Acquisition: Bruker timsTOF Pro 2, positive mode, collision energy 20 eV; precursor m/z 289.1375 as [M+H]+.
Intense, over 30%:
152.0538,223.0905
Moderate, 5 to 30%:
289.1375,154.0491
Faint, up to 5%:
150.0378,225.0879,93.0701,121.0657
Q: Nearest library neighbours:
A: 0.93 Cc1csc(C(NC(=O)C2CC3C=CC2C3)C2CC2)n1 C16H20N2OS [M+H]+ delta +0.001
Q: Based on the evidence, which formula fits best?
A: C16H20N2OS
Q: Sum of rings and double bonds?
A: 8
Q: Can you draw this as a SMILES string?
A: s1c(C)cnc1C(NC(=O)C1CC2C=CC1C2)C1CC1
